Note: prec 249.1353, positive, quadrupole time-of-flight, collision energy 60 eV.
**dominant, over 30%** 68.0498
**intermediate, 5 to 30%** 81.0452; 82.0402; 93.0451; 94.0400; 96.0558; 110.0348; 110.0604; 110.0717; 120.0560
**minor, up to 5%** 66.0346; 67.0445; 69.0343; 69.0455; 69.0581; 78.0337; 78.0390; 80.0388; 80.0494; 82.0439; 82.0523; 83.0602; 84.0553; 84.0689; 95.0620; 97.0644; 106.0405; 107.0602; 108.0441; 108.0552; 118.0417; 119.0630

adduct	[M+H]+
formula	C12H16N4O2
smiles	CCn1cc(NC(=O)Cc2c(C)noc2C)cn1
